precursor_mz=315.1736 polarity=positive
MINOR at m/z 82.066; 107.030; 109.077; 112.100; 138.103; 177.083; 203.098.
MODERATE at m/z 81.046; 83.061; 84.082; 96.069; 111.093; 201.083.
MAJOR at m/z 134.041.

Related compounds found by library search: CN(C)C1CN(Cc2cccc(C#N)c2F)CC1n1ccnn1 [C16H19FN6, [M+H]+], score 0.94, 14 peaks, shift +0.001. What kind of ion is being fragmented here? [M+H]+. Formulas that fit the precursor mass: C16H19FN6 (+2.5 ppm), C15H29ClF2S (+5.3 ppm), C12H25ClF2N4O (-6.9 ppm), C12H28Cl2N4O (+7.3 ppm); 34 CHNOPSFCl formulas within 10 ppm. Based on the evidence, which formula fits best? C16H19FN6. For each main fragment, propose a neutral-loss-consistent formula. 201.083 C12H10FN2+, 134.041 C8H5FN+, 84.082 C5H10N+, 83.061 C4H7N2+, 81.046 C4H5N2+. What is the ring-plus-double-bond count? 10. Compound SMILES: CN(C)C1CN(Cc2ccc(C#N)cc2F)CC1n1ccnn1. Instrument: Bruker timsTOF Pro 2. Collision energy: 40 eV. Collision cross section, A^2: 177.5.
